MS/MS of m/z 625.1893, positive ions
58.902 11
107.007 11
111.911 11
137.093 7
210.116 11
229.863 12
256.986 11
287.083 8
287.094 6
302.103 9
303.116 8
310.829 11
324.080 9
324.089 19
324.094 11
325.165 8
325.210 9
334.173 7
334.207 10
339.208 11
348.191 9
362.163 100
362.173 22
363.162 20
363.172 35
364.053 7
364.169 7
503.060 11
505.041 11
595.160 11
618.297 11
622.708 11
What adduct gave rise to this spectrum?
[2M+Na]+
Suggest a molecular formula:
C14H15N5OS
Present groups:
benzene ring, imidazole, pyrimidine
What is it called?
N-[(4-methanesulfinylphenyl)methyl]-N-methyl-7H-purin-6-amine
Give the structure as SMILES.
CN(Cc1ccc(S(C)=O)cc1)c1ncnc2nc[nH]c12
MS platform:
Bruker timsTOF Pro 2
Energy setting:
40 eV
CCS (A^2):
280.4
